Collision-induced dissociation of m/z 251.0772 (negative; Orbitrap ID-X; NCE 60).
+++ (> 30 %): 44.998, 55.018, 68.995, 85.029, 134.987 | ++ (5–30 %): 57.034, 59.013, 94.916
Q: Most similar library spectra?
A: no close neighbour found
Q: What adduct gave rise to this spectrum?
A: [M+HCOO]-
Q: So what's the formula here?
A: C8H14O6
Q: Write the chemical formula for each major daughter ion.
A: 85.029 C4H5O2-; 59.013 C2H3O2-; 57.034 C3H5O-; 55.018 C3H3O-; 44.998 CHO2-
